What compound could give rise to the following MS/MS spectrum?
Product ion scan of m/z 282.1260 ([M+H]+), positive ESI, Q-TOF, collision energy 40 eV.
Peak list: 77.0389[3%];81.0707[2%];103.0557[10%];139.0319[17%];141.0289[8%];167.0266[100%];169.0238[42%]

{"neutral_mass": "281.1183", "precursor_ion": "C15H21ClNO2+", "fragments": "167.0266 C9H8ClO+; 139.0319 C8H8Cl+; 103.0557 C8H7+; 77.0389 C6H5+", "diagnostic_ions": "77.0389 = phenyl", "formula": "C15H20ClNO2", "rdbe": "6", "groups": "amide; alcohol; benzene ring; pyrrolidine; aryl chloride", "smiles": "Cc1cc(Cl)c(C(=O)N2CCC(CCO)C2)cc1C"}
